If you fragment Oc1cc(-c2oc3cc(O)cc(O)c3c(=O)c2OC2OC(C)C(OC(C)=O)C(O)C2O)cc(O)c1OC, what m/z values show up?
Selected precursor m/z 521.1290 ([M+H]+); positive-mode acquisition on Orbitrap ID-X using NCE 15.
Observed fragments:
intense, above 30% of base peak: 333.061 [C16H13O8+], 189.076 [C8H13O5+] | moderate, 5-30%: 129.055 [C6H9O3+], 111.044 [C6H7O2+] | faint, below 5%: 69.033 [C4H5O+], 83.049 [C5H7O+]
